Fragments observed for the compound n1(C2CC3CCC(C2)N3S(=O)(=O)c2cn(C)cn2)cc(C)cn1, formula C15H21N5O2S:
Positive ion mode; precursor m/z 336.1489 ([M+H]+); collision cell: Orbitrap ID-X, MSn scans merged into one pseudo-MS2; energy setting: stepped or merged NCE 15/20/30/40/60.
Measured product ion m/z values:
# Intense (30-100%)
254.0957 [C11H16N3O2S+] / 336.1487 [C15H22N5O2S+]
# Moderate (5-30%)
42.0338 / 68.0492 [C4H6N+] / 93.0697 [C7H9+] / 108.0806 [C7H10N+] / 113.0165 / 129.0115 [C4H5N2OS+] / 131.0272 / 162.0330 [C4H8N3O2S+] / 163.0171
# Faint (0-5%)
80.0492 [C5H6N+] / 81.0446 [C4H5N2+] / 86.0056 [C3H4NS+] / 91.0540 [C7H7+] / 212.0489 [C8H10N3O2S+]
